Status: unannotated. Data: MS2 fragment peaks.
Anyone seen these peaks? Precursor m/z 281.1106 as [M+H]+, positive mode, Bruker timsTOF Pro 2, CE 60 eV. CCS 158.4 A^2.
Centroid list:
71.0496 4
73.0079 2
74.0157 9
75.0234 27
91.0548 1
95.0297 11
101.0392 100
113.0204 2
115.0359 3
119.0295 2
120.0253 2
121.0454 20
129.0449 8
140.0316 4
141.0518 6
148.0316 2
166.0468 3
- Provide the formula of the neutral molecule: C14H14F2N2O2
- Present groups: benzene ring, aryl fluoride
- In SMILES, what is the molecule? Fc1cccc(F)c1C(C)c1noc(C2CCCO2)n1
